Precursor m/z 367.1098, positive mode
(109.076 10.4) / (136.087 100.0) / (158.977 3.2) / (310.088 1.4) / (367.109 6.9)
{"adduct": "[M+H]+", "neutral_mass": "366.1014", "formula": "C17H20Cl2N4O", "fragments": "158.977 C7H5Cl2+, 136.087 C7H10N3+, 109.076 C6H9N2+", "smiles": "Cn1ncc2c1CCNC2C(=O)NCCCc1c(Cl)cccc1Cl", "instrument": "Bruker timsTOF Pro 2", "collision_energy": "stepped 20/40/60 eV", "ccs": "182.6"}
